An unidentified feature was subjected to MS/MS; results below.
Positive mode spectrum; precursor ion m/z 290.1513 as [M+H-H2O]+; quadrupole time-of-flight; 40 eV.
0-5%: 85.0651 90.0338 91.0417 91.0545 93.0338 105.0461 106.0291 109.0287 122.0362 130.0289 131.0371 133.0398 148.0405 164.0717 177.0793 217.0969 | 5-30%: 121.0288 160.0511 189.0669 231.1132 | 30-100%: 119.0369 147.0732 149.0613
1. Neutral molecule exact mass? 307.1532
2. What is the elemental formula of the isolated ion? C15H20N3O3+
3. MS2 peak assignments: 231.1132 C13H15N2O2+; 189.0669 C10H9N2O2+; 131.0371 C8H5NO+; 121.0288 C7H5O2+; 119.0369 C7H5NO+
4. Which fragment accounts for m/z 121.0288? C7H5O2+
5. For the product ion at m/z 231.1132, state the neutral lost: C2H5NO
6. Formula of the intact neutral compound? C15H21N3O4
7. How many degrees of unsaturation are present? 7
8. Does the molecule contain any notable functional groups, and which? amide; phenol; tertiary amine; pyridine; morpholine; pyrrolidine
9. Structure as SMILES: Cc1cc(O)cc(=O)n1CC(=O)N1CC2OCCN(C)C2C1
